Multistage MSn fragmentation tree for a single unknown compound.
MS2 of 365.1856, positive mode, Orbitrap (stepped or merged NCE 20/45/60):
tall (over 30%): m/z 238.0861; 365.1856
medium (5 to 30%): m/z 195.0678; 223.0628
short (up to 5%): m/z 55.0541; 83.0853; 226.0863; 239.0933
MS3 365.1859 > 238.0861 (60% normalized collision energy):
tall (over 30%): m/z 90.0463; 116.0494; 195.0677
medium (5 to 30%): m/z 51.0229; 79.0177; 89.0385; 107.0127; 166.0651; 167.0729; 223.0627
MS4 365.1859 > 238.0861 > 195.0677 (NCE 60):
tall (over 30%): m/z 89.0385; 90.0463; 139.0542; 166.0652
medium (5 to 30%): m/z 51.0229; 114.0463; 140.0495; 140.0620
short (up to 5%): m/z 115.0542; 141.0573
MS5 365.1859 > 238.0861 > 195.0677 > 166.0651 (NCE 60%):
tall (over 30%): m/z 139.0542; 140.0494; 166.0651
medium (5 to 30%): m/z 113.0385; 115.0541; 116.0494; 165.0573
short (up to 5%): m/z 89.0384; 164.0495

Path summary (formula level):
C22H25N2O3+ -(C7H13NO)-> C15H12NO2+ -(C2H3O)-> C13H9NO+ -(CHO)-> C12H8N+
adduct: [M+H]+
formula: C22H24N2O3
smiles: COc1ccc2oc(-c3ccc(CNC(=O)C4CCCCC4)cc3)nc2c1
